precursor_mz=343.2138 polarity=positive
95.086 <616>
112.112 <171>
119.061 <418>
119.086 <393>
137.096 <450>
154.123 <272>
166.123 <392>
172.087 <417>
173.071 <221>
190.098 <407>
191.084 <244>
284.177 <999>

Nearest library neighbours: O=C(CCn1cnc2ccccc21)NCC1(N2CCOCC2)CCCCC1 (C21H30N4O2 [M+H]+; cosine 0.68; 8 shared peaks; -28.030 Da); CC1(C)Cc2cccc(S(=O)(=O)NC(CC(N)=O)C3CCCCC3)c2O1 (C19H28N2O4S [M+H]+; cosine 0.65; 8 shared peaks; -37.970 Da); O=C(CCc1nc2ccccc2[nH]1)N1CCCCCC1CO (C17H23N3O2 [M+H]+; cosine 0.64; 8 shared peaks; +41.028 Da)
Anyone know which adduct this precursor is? [M+H]+
Identify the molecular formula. C19H26N4O2
Elemental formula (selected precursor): C19H27N4O2+
What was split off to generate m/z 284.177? C2H5NO
Compute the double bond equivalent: 9
Inferred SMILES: c1cccc2ncn(CCC(=O)NC(CC(N)=O)C3CCCCC3)c12
Instrument: Bruker timsTOF Pro 2
Collision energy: 40 eV
Collision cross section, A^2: 184.1
